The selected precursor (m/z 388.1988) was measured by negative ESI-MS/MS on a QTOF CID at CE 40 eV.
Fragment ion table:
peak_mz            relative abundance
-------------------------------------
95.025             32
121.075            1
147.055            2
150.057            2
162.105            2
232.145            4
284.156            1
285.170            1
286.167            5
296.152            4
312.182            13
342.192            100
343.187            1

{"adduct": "[M+HCOO]-", "neutral_mass": "343.2008", "formula": "C18H25N5O2", "groups": "amide, piperidine, pyrazole", "smiles": "Cn1nccc1C1CCN(C(=O)C2CCCOC2c2cn[nH]c2)CC1"}
